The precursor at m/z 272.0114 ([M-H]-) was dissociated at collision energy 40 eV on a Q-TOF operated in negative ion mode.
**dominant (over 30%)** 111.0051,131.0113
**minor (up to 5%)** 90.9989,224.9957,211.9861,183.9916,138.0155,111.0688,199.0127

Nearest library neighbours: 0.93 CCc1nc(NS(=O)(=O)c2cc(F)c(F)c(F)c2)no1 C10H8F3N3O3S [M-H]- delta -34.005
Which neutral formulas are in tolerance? C10H6F3N3OS (+1.1 ppm), C9H5F2N3O5 (-3.8 ppm), C8H13Cl2NO5 (+5.9 ppm), C6H9ClFN3O6 (+8.4 ppm), C10HF2N7O (-8.7 ppm); 42 CHNOPSFCl formulas within 10 ppm
Top-ranked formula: C10H6F3N3OS
Connectivity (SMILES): O=C(Nc1nc(C)ns1)c1c(F)cc(F)cc1F
